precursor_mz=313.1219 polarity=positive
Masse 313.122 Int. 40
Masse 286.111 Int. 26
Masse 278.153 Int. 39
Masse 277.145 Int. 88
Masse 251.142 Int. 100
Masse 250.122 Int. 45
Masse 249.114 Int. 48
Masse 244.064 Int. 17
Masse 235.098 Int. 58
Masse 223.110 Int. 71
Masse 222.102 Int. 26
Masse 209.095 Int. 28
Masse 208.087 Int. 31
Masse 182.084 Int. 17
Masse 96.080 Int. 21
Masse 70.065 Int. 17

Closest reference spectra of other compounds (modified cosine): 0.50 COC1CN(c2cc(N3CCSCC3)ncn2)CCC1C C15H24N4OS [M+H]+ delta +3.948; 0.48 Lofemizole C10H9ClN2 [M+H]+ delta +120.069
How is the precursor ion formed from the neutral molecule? [M+H]+
Possible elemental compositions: C17H17ClN4 (+1.4 ppm), C12H22F2N2OS2 (+1.5 ppm), C7H15ClF2N10 (+2.7 ppm), C15H16N6S (-3.5 ppm), C11H18F2N2O6 (+4.3 ppm); 27 CHNOPSFCl formulas within 5 ppm
Write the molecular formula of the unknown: C17H17ClN4
Major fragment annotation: 278.153 C17H18N4+; 277.145 C17H17N4+; 250.122 C15H14N4+; 249.114 C15H13N4+; 235.098 C14H11N4+; 209.095 C13H11N3+; 208.087 C13H10N3+; 70.065 C4H8N+
Any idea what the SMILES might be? Cc1cc(N2CCCC2)n2ncc(-c3ccccc3Cl)c2n1
Which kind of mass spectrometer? Orbitrap ID-X
Which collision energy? 60% (normalized)
